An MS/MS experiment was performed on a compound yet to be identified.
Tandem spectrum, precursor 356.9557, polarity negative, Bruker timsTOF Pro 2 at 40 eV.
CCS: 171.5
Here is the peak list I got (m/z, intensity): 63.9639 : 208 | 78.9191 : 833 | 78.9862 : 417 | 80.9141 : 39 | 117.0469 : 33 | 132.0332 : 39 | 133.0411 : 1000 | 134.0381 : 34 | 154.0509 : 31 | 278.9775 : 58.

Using [M-H]-, the arithmetic 356.9557 + 1.0073 gives 357.9630 Da for M.
Allowing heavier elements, C12H11BrN2O4S fits at +1.9 ppm (RDBE 8).
Annotated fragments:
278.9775 C11H8BrN2O2-, loss of CH2O2S
133.0411 C7H5N2O-, loss of C5H5BrO3S
78.9862 CH3O2S-, loss of C11H7BrN2O2
78.9191 Br-, loss of C12H10N2O4S; bromide
63.9639 O2S-, loss of C12H10BrN2O2
Final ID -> CS(=O)(=O)Nc1ccccc1NC(=O)c1ccc(Br)o1 | C12H11BrN2O4S
